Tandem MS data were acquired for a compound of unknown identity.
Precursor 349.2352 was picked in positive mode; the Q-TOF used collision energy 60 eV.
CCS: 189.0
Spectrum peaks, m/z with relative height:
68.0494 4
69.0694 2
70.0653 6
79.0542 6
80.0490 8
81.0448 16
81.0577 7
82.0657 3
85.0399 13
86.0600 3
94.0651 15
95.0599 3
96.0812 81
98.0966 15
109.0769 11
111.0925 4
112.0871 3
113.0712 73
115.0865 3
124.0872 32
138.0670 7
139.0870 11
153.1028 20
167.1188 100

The [M+H]+ assignment implies a neutral mass of 349.2352 - 1.0073 = 348.2279 Da.
Neutral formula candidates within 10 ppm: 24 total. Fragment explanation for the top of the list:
C17H28N6O2 +1.6 ppm, 100%
C14H29FN6O3 -1.7 ppm, 100%
C15H33N4O3P -3.2 ppm, 100%
C17H33FN2O2S +9.3 ppm, 100%
Result: C17H28N6O2 (+1.6 ppm, RDBE 7). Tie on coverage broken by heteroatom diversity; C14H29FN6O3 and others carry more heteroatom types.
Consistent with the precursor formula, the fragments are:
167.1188 C9H15N2O+, loss of C8H14N4O
153.1028 C8H13N2O+, loss of C9H16N4O
124.0872 C6H10N3+, loss of C11H19N3O2
113.0712 C5H9N2O+, loss of C12H20N4O
96.0812 C6H10N+, loss of C11H19N5O2
Which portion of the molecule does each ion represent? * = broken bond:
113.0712 *N1CCN(CC)C1=O
96.0812 *CN1CCC(*)CC1
The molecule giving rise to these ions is CCN1CCN(C2CCN(CC(=O)Nc3cc(C)nn3C)CC2)C1=O (C17H28N6O2).
Remember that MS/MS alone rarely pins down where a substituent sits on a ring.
